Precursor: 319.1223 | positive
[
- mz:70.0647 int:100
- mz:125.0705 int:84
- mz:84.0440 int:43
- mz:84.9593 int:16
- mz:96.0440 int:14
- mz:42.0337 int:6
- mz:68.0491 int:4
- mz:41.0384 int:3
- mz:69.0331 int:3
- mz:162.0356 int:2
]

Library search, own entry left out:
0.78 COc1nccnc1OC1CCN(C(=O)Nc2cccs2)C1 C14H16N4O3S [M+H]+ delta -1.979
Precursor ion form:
[M+H]+
Mass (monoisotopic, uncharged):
318.1150
Formula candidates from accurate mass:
C15H18N4O2S (-0.1 ppm), C12H25ClFO4P (-4.0 ppm), C10H18F4N4OS (+4.0 ppm), C13H25Cl2FO3 (-4.6 ppm); 29 CHNOPSFCl formulas within 5 ppm
What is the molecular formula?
C15H18N4O2S
Are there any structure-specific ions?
70.0647 = pyrrolinium (proline/pyrrolidine immonium)
Best-matching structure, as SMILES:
Cc1cc(OC2CCN(C(=O)Nc3cccs3)C2)nc(C)n1
Instrument:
Orbitrap ID-X
Energy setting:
60% (normalized)
